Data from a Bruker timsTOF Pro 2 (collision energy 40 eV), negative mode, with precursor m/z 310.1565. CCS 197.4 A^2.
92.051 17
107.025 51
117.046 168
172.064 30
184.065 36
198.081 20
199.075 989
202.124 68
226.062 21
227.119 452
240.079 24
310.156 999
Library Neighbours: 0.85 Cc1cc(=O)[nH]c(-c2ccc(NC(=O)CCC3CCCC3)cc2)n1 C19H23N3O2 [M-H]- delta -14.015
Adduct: [M-H]-
Neutral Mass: 311.1634
Formula: C18H21N3O2
Fragments: 202.124 C13H16NO-; 184.065 C11H8N2O-; 172.064 C10H8N2O-; 107.025 C5H3N2O-
Groups: amide; benzene ring; pyrimidine
Smiles: O=C(CC1CCCC1)Nc1ccc(-c2nc(C)cc(=O)[nH]2)cc1
